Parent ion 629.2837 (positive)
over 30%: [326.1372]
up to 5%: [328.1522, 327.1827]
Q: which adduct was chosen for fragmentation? [2M+Na]+. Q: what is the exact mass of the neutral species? 303.1471. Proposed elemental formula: C17H21NO4. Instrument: Bruker timsTOF Pro 2. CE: 60 eV. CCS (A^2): 262.8.
